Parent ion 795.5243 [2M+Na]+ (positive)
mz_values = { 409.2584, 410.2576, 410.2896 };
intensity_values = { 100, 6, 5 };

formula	C22H34N4O2
rdbe	8
instrument	Bruker timsTOF Pro 2
collision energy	20 eV
